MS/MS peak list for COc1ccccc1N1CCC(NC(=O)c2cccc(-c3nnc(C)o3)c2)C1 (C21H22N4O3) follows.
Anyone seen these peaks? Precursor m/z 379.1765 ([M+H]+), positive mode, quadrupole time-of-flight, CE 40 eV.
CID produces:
133.0526;15
136.0762;24
159.0557;14
160.0760;12
161.0838;24
176.1076;74
187.0508;100
379.1765;10
CCS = 199.1
